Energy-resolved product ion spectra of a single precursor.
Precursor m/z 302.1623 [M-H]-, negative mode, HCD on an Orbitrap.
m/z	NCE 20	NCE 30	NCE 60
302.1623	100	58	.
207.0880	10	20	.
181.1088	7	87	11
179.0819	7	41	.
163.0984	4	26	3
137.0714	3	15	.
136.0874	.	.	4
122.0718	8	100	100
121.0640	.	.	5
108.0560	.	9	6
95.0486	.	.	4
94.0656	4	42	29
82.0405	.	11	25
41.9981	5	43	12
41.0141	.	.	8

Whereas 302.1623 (C15H20N5O2-) is the most intense fragment under gentle conditions, 122.0718 (C6H8N3-) prevails under harsh ones.
Q: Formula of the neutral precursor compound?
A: C15H21N5O2
Q: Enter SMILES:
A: Cc1cc(C)c(C(=O)NCC2CCC(c3n[nH]c(C)n3)O2)[nH]1
